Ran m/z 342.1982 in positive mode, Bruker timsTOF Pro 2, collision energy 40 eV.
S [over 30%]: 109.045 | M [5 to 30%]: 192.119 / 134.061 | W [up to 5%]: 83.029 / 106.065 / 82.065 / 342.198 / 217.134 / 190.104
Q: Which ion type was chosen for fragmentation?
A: [M+H]+
Q: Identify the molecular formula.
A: C20H24FN3O
Q: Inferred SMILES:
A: CCc1cnccc1C(=O)NC1CCN(Cc2ccccc2F)CC1
